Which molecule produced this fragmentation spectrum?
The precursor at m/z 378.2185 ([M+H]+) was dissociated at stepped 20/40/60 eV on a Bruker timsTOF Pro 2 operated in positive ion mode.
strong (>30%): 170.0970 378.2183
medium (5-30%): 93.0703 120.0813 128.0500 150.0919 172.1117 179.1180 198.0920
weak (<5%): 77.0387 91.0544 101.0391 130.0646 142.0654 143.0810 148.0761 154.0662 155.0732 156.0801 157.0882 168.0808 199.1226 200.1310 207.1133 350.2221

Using [M+H]+, the arithmetic 378.2185 - 1.0073 gives 377.2112 Da for M.
43 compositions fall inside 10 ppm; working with C23H27N3O2 (+2.4 ppm; RDBE 12).
Given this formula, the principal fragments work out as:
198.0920 C13H12NO+, loss of C10H16N2O
170.0970 C12H12N+, loss of C11H16N2O2
150.0919 C9H12NO+, loss of C14H16N2O
128.0500 C9H6N+, loss of C14H22N2O2
120.0813 C8H10N+, loss of C15H18N2O2
In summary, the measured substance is COc1c(C)cnc(CN(C)C(=O)c2cc(C(C)C)nc3ccccc23)c1C, of composition C23H27N3O2.
